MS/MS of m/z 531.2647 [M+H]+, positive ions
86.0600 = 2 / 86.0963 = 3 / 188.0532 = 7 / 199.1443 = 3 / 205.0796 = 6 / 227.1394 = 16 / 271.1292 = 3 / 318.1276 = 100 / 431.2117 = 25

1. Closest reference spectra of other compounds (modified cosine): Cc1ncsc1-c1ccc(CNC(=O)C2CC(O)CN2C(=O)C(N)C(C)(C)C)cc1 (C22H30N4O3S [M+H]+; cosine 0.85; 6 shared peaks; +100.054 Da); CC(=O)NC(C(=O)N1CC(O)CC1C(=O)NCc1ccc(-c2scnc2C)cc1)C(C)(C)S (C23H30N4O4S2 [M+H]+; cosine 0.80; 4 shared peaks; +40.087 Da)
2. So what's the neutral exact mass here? 530.2563
3. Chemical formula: C27H38N4O5S
4. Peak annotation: 431.2117 C22H31N4O3S+; 227.1394 C11H19N2O3+; 188.0532 C11H10NS+
5. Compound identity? (S,R,S)-AHPC-Boc
6. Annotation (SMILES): Cc1ncsc1-c1ccc(CNC(=O)C2CC(O)CN2C(=O)C(NC(=O)OC(C)(C)C)C(C)(C)C)cc1
7. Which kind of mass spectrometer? Orbitrap ID-X
8. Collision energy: 20% (normalized)
